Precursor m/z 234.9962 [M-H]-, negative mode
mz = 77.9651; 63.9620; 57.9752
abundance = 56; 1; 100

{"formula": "C5H8N4O3S2", "rdbe": "4", "class": "Thiadiazoles", "name": "methazolamide", "smiles": "CC(=O)N=c1sc(S(N)(=O)=O)nn1C", "instrument": "Orbitrap ID-X", "collision_energy": "60% (normalized)"}
